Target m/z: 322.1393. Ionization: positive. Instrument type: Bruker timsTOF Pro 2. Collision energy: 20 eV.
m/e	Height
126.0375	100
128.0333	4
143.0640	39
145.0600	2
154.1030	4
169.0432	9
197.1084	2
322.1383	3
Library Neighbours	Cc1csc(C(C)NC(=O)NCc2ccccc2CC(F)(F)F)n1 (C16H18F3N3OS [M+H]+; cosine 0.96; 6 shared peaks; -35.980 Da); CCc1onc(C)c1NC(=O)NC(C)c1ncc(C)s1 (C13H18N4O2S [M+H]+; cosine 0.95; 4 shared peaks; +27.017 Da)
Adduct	[M+H]+
Neutral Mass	321.1311
Formula	C16H20FN3OS
Smiles	Cc1nc(C(C)NC(=O)NCCCc2cccc(F)c2)cs1
